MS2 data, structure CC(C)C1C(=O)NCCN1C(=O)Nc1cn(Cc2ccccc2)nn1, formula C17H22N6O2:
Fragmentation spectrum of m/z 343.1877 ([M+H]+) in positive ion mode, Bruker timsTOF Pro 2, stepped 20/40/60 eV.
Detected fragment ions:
72.0814(53) = C4H10N+
91.0548(999) = C7H7+
98.0969(68) = C6H12N+
115.1234(343) = C6H15N2+
130.0655(32)
141.1027(146) = C7H13N2O+
143.1182(59) = C7H15N2O+
169.0973(62) = C8H13N2O2+
201.0774(155) = C10H9N4O+
244.1200(64) = C12H14N5O+
315.1935(300) = C16H23N6O+
343.1882(272) = C17H23N6O2+
CCS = 188.3
